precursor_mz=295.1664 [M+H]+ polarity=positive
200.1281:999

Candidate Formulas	C8H19F5N6 (0.0 ppm), C15H28ClFS (+2.4 ppm), C15H22N2O4 (+4.0 ppm), C13H24F2N2OS (+4.7 ppm); 12 CHNOPSFCl formulas within 5 ppm
Formula	C15H22N2O4
Smiles	CCOCC(=O)N1CC(OC)CC1COc1cccnc1
Instrument	Orbitrap ID-X
Collision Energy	NCE 15
